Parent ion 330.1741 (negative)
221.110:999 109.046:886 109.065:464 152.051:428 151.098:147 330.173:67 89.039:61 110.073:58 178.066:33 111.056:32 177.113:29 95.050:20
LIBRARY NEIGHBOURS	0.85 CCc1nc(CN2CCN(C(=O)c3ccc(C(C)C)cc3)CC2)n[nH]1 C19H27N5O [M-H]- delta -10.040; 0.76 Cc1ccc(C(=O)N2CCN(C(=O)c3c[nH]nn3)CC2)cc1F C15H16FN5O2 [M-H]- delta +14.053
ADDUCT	[M-H]-
NEUTRAL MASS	331.1808
FORMULA	C17H22FN5O
FRAGMENTS	221.110 C12H14FN2O-, 152.051 C8H7FNO-, 151.098 C7H11N4-, 109.046 C7H6F-, 89.039 C7H5-
GROUPS	amide, tertiary amine, benzene ring, piperazine, aryl fluoride
SMILES	CCc1nc(CN2CCN(C(=O)c3ccc(C)c(F)c3)CC2)n[nH]1
INSTRUMENT	Bruker timsTOF Pro 2
COLLISION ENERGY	40 eV
CCS	187.7
